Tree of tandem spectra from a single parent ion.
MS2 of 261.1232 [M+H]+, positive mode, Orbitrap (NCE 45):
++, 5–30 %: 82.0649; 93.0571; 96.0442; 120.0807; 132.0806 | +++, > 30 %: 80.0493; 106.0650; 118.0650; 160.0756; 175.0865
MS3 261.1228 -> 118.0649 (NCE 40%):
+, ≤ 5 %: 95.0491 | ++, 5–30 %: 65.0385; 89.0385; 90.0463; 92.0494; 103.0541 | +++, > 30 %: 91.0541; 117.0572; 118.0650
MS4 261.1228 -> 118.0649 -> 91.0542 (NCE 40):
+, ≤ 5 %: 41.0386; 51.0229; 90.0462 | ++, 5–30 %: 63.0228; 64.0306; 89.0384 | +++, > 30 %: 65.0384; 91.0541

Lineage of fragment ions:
C14H17N2O3+ -(C6H9NO3)-> C8H8N+ -(CHN)-> C7H7+
Formula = C14H16N2O3
Smiles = O=C(O)C1CCC(=O)N(C2CC2)C1c1ccncc1
